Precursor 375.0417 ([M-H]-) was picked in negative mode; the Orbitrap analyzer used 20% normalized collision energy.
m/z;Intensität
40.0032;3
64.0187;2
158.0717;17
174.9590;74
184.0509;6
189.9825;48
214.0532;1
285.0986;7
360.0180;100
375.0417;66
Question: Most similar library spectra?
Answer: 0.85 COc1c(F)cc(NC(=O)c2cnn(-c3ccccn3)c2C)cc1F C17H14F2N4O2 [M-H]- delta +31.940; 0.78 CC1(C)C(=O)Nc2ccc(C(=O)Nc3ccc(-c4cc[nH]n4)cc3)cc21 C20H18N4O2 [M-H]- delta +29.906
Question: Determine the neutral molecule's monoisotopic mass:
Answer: 376.0494
Question: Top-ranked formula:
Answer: C17H14Cl2N4O2
Question: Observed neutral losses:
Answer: CH3 (a methyl radical) to 360.0180
Question: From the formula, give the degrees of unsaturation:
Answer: 12
Question: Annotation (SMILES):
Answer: COc1c(Cl)cc(NC(=O)c2cnn(-c3ccccn3)c2C)cc1Cl
